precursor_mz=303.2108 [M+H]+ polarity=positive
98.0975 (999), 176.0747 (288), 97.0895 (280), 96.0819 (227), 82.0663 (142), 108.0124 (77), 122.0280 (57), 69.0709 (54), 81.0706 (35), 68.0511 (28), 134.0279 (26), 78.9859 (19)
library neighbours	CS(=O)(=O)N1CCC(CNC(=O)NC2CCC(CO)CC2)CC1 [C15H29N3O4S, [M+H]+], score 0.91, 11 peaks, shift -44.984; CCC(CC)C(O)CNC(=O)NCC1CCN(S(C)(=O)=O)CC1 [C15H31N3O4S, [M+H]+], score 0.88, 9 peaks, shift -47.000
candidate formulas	C10H25F3N6O (-2.2 ppm), C15H30N2O2S (+2.4 ppm), C16H31O3P (+8.1 ppm); 10 CHNOPSFCl formulas within 10 ppm
formula	C15H30N2O2S
fragments	176.0747 C7H14NO2S+; 98.0975 C6H12N+; 97.0895 C6H11N+
rdbe	2
groups	secondary amine; sulfonamide; piperidine
name	N-[(1-methanesulfonylpiperidin-4-yl)methyl]-2,4,4-trimethylcyclopentan-1-amine
smiles	CC1CC(C)(C)CC1NCC1CCN(S(C)(=O)=O)CC1
instrument	Bruker timsTOF Pro 2
collision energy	60 eV
ccs	170.6
